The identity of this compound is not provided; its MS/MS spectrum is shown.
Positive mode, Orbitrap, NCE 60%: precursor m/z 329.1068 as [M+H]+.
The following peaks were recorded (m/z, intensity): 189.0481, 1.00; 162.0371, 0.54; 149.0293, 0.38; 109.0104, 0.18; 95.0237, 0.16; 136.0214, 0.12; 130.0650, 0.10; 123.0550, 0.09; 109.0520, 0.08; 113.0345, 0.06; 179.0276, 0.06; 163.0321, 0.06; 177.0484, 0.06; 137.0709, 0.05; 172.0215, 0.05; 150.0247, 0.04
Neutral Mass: 328.0994
Precursor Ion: C16H17N4O2S+
Fragments: 189.0481 C10H9N2S+; 162.0371 C9H8NS+; 95.0237 C4H3N2O+
Formula: C16H16N4O2S
Rdbe: 11
Groups: ester; aniline nitrogen; benzene ring; pyrazole; thiazole
Smiles: CCn1nccc1C(=O)OC1CN(c2nc3ccccc3s2)C1
